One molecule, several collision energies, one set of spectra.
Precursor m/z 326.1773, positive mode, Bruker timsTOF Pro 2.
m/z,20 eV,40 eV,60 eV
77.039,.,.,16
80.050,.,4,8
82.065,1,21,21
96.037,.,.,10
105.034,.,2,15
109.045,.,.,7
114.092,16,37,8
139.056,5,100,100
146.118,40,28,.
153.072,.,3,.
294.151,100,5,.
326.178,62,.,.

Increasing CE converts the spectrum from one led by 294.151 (C16H21FNO3+) to one led by 139.056 (C8H8FO+).
ADDUCT	[M+H]+
FORMULA	C17H24FNO4
SMILES	COCC1CC(OC)CN1C(=O)CCc1ccc(OC)c(F)c1
NAME	3-(3-fluoro-4-methoxyphenyl)-1-[(2S,4S)-4-methoxy-2-(methoxymethyl)pyrrolidin-1-yl]propan-1-one
